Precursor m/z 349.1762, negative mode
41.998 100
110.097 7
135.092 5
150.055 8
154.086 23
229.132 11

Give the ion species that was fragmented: [M-H]-
Enter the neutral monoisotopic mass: 350.1842
Formulas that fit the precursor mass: C16H28F2N2O2S (-1.4 ppm), C13H26F4N2O4 (+1.7 ppm), C18H26N2O5 (-2.0 ppm), C11H23FN8O4 (+2.4 ppm), C17H29F2O3P (+3.5 ppm); 18 CHNOPSFCl formulas within 5 ppm
What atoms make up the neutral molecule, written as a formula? C18H26N2O5
Structure, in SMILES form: COC(=O)C(CC(C)C)NC(=O)CCNC(=O)c1ccc(OC)cc1
Which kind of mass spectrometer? Orbitrap ID-X
Energy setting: 60% (normalized)
